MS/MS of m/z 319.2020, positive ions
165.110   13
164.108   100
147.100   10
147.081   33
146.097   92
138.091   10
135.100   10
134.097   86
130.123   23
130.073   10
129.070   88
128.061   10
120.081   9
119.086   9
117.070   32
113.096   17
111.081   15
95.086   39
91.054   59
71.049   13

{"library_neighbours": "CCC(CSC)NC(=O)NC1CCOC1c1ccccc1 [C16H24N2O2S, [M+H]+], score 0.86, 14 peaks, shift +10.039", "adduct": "[M+H]+", "candidate_formulas": "C18H26N2O3 (+1.2 ppm), C8H24F2N8O3 (+2.5 ppm), C16H31O4P (-4.0 ppm), C18H29ClF2 (+6.7 ppm), C14H22N8O (+9.6 ppm); 17 CHNOPSFCl formulas within 10 ppm", "formula": "C18H26N2O3", "diagnostic_ions": "91.054 = benzyl/tropylium", "smiles": "O=C(NCCC1CCCCO1)NC1CCOC1c1ccccc1", "instrument": "Bruker timsTOF Pro 2", "collision_energy": "40 eV", "ccs": "174.6"}
